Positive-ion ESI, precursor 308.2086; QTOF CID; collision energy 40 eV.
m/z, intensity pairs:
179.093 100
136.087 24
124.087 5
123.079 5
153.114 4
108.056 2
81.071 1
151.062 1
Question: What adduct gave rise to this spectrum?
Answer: [M+H]+
Question: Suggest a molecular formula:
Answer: C15H25N5O2
Question: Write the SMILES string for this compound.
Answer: COCC1(CNC(=O)NCCc2nnc3n2CCC3)CCC1
